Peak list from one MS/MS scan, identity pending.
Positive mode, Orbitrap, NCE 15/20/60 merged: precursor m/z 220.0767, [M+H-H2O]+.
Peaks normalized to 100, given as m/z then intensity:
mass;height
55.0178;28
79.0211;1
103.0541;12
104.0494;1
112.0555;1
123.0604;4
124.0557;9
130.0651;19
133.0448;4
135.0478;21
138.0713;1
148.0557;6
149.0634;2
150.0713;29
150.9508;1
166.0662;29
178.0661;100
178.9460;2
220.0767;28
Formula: C12H12FNO3
Smiles: O=C(O)CCN1C(=O)CCc2cc(F)ccc21
Name: 3-(6-fluoro-2-oxo-1,2,3,4-tetrahydroquinolin-1-yl)propanoic acid
